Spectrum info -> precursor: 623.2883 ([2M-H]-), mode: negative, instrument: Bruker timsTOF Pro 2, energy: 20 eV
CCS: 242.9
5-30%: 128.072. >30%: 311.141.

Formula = C18H20N2O3
Smiles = O=C(O)C1CCCN(C(=O)NCc2ccc3ccccc3c2)C1
